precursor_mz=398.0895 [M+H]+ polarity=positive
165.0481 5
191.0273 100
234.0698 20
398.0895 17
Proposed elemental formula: C16H14F3N5O2S
Candidate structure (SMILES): O=C(NCCn1nc(C(F)(F)F)ccc1=O)c1cc(-c2cccs2)nn1C
Instrument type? Orbitrap ID-X
Energy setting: 30% (normalized)
